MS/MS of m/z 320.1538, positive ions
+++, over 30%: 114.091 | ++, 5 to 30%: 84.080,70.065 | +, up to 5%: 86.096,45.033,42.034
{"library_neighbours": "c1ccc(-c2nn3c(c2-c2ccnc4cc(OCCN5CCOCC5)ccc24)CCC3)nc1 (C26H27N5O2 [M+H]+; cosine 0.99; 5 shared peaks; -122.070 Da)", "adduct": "[M+H]+", "neutral_mass": "319.1467", "candidate_formulas": "C15H21N5OS (-0.5 ppm), C16H27Cl2NO (-1.4 ppm), C9H24Cl2FN7 (+3.4 ppm), C16H22N3O2P (+4.9 ppm); 17 CHNOPSFCl formulas within 5 ppm", "formula": "C15H21N5OS", "fragments": "114.091 C6H12NO+, 84.080 C5H10N+, 70.065 C4H8N+, 42.034 C2H4N+", "smiles": "Cc1ccc(-c2nnc(SCCN3CCOCC3)n2N)cc1", "instrument": "Orbitrap ID-X", "collision_energy": "60% (normalized)"}
